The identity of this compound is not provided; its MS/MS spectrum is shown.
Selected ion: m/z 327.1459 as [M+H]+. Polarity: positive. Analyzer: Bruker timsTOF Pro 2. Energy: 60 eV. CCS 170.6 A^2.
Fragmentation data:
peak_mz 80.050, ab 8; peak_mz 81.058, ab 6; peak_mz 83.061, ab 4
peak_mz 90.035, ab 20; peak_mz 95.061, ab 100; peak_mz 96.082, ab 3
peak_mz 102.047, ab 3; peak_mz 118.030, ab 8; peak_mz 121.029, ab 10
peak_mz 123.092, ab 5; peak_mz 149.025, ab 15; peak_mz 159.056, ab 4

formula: C17H18N4O3
smiles: Cc1nnc(-c2cccc(C(=O)OCCCc3cnn(C)c3)c2)o1
